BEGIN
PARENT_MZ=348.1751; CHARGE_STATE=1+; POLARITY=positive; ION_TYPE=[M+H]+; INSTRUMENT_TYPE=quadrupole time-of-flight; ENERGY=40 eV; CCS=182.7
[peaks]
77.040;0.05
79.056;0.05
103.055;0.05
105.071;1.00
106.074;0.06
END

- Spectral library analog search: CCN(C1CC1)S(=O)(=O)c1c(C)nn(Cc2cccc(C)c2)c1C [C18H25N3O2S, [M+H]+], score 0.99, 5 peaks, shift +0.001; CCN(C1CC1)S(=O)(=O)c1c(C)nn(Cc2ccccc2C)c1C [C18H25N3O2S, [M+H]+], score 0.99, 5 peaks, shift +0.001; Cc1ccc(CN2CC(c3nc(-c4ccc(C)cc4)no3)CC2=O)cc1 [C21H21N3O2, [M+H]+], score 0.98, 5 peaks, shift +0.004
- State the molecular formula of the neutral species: C18H25N3O2S
- Product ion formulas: 105.071 C8H9+, 103.055 C8H7+, 77.040 C6H5+
- Diagnostic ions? 77.040 = phenyl
- Proposed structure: Cc1ccccc1Cn1nc(C)c(S(=O)(=O)N2CCCCC2)c1C
- What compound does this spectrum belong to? 1-({3,5-dimethyl-1-[(2-methylphenyl)methyl]-1H-pyrazol-4-yl}sulfonyl)piperidine
